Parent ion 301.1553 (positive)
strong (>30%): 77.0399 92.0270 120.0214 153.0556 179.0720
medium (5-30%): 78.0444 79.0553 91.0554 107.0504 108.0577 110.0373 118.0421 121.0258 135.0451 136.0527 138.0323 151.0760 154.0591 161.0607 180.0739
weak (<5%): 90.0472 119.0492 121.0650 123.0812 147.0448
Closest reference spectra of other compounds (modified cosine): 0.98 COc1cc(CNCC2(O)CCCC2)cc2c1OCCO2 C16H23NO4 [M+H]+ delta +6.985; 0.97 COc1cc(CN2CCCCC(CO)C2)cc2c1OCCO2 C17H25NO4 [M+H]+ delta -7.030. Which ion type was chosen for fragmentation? [M+H]+. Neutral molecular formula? C17H20N2O3. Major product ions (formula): 153.0556 C8H9O3+; 120.0214 C7H4O2+; 77.0399 C6H5+. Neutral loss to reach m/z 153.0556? C9H12N2. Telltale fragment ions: 107.0504 = hydroxybenzyl; 91.0554 = benzyl/tropylium; 77.0399 = phenyl. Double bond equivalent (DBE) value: 9. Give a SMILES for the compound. COc1cc(CNC(C)c2cccnc2)cc2c1OCCO2. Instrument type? Bruker timsTOF Pro 2. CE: 60 eV. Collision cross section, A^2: 174.4.
